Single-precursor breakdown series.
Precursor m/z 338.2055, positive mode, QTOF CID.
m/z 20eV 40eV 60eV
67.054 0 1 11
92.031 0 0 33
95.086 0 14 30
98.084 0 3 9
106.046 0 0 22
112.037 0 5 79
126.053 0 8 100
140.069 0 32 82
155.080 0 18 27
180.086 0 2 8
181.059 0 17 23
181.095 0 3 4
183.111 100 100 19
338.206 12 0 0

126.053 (C4H7F3N+) becomes the base peak at high energy, while 183.111 (C7H14F3N2+) holds that role at low energy.
1. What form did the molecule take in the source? [M+H]+
2. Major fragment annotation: 183.111 C7H14F3N2+, 181.059 C6H8F3N2O+, 155.080 C5H10F3N2+, 140.069 C5H9F3N+, 126.053 C4H7F3N+, 112.037 C3H5F3N+, 106.046 C4H6F2N+, 95.086 C7H11+
3. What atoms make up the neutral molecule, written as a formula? C15H26F3N3O2
4. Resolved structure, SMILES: O=C(NC1CCCC1CCO)N1CCCN(CC(F)(F)F)CC1
